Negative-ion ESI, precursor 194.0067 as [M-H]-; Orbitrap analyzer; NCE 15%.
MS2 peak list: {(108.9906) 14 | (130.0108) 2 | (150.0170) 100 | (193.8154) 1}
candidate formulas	C12H5NS (-1.5 ppm), C6H4F3NO3 (-1.8 ppm), C9H3F2NO2 (+4.1 ppm)
formula	C6H4F3NO3
precursor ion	C6H3F3NO3-
fragments	150.0170 C5H3F3NO-
neutral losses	CO2 (carbon dioxide) to 150.0170
smiles	Cc1nc(C(F)(F)F)c(C(=O)O)o1
